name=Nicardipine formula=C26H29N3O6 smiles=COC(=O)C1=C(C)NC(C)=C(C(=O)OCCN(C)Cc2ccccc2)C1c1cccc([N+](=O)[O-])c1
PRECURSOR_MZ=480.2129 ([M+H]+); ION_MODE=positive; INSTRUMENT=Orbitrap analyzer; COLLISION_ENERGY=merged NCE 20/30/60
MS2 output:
strong (>30%): 91.0542 [C7H7+] 148.1120 [C10H14N+] 166.1226 [C10H16NO+] 315.0973 [C16H15N2O5+]
medium (5-30%): 209.0836 210.0914 [C14H12NO+] 211.0992 [C14H13NO+] 226.0863 [C14H12NO2+] 254.0811 [C15H12NO3+] 268.0968 [C16H14NO3+] 269.1044 [C16H15NO3+] 359.1231 [C18H19N2O6+] 480.2114 [C26H30N3O6+]
weak (<5%): 67.0178 [C4H3O+] 105.0698 [C8H9+] 165.0784 [C9H11NO2+] 267.0891 [C16H13NO3+] 283.0718 [C15H11N2O4+] 298.0949 [C16H14N2O4+]
